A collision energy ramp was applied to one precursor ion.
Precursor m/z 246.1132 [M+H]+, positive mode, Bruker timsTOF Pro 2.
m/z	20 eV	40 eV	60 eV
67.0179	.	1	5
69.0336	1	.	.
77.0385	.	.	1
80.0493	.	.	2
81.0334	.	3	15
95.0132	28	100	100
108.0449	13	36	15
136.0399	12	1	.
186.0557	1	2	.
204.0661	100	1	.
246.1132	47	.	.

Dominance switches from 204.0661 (C11H10NO3+) to 95.0132 (C5H3O2+) across the collision energy range.
Fragment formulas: 204.0661 C11H10NO3+, 136.0399 C7H6NO2+, 108.0449 C6H6NO+, 95.0132 C5H3O2+
Elemental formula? C14H15NO3
Predicted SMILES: C(=O)(Nc1ccc(OC(C)C)cc1)c1ccoc1
